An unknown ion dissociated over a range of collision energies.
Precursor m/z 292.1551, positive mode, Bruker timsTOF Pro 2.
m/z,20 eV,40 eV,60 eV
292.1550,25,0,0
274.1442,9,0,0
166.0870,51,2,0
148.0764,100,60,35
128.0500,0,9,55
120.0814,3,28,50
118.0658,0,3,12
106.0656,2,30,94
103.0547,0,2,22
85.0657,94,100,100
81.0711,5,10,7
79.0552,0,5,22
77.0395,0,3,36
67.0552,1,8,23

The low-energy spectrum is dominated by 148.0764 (C9H10NO+), the high-energy spectrum by 85.0657 (C5H9O+).
ADDUCT: [M+H]+
FRAGMENTS: 166.0870 C9H12NO2+; 148.0764 C9H10NO+; 128.0500 C9H6N+; 120.0814 C8H10N+; 118.0658 C8H8N+; 106.0656 C7H8N+; 103.0547 C8H7+; 85.0657 C5H9O+
FORMULA: C16H21NO4
NAME: 3-{3-[2-(oxan-2-yl)acetamido]phenyl}propanoic acid
SMILES: O=C(O)CCc1cccc(NC(=O)CC2CCCCO2)c1
